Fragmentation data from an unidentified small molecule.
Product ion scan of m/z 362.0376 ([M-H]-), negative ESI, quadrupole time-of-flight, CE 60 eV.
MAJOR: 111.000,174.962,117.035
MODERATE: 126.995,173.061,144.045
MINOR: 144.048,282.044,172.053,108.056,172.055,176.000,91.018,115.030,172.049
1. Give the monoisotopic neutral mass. 363.0444
2. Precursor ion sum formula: C16H13ClN3O3S-
3. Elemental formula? C16H14ClN3O3S
4. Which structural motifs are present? methoxy, aniline nitrogen, sulfonamide, benzene ring, pyrazole, aryl chloride
5. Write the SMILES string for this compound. COc1ccccc1-c1cc(NS(=O)(=O)c2cccc(Cl)c2)[nH]n1
